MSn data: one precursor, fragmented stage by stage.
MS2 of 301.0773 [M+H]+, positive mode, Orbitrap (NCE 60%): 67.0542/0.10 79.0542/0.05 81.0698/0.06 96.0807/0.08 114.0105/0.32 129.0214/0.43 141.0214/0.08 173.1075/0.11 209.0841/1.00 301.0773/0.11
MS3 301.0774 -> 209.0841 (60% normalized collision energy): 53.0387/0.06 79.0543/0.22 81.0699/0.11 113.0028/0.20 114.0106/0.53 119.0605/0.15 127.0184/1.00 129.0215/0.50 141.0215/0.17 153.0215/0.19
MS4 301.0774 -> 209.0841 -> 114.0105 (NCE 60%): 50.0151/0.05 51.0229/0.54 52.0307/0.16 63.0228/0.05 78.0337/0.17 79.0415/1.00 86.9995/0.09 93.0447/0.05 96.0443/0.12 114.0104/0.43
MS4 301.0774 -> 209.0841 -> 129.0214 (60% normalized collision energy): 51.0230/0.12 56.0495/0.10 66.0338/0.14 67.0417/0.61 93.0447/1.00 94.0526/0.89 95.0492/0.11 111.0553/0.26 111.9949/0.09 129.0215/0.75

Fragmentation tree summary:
C13H18ClN2O2S+ -(C2H4O2S)-> C11H14ClN2+ -(C6H9N)-> C5H5ClN+
C13H18ClN2O2S+ -(C2H4O2S)-> C11H14ClN2+ -(C6H8)-> C5H6ClN2+
Formula	C13H17ClN2O2S
Smiles	O=S1(=O)CCC2(CCCN(c3ccncc3Cl)C2)C1
